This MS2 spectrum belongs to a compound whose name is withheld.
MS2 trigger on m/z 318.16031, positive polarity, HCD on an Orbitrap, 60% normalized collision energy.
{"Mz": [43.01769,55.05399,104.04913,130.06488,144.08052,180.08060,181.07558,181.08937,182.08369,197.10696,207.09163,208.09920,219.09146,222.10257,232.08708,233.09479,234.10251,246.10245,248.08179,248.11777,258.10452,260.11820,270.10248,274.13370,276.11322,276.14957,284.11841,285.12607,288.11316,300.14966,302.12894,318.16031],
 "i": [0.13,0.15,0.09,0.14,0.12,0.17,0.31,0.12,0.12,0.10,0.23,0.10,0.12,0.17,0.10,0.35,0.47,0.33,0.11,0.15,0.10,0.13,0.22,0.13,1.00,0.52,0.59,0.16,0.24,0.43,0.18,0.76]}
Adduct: [M+H]+
Formula: C20H19N3O
Smiles: CC1(C)CC(=O)c2c(nn(-c3ccccc3)c2-c2cccnc2)C1
